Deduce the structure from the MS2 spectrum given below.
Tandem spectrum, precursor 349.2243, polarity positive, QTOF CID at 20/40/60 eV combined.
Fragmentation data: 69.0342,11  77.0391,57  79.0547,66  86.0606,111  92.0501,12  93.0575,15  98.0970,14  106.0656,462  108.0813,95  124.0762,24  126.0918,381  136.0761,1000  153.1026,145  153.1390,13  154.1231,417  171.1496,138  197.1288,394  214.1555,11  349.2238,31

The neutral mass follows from [M+H]+ as 349.2243 - 1.0073 = 348.2170 Da.
21 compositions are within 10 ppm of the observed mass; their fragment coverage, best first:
C11H28N10OS +0.6 ppm, 100%
C18H28N4O3 +2.5 ppm, 100%
C12H29N8O2P +5.5 ppm, 100%
C11H25FN10O2 +7.0 ppm, 100%
Tied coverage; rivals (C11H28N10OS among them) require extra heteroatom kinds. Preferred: C18H28N4O3, +2.5 ppm, RDBE 7.
Going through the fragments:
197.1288 C10H17N2O2+, loss of C8H12N2O
171.1496 C9H19N2O+, loss of C9H10N2O2
154.1231 C9H16NO+, loss of C9H13N3O2
153.1026 C8H13N2O+, loss of C10H16N2O2
136.0761 C8H10NO+, loss of C10H19N3O2
126.0918 C7H12NO+, loss of C11H17N3O2
106.0656 C7H8N+, loss of C11H21N3O3
Which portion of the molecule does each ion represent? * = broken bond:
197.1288 *C(=O)NCCC(CC)N1CCCC1=O
171.1496 *NCCC(CC)N1CCCC1=O
154.1231 *CCC(CC)N1CCCC1=O
153.1026 *NCc1ccc(C)nc1OC
Assigned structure CCC(CCNC(=O)NCc1ccc(C)nc1OC)N1CCCC1=O; molecular formula C18H28N4O3.
